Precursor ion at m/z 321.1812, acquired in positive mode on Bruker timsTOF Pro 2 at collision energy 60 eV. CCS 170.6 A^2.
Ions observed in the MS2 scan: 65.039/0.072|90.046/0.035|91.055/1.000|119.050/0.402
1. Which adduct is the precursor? [M+H]+
2. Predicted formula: C17H24N2O4
3. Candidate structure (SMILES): COCC1(C(=O)O)CCCN1Cc1cccc(C(=O)N(C)C)c1
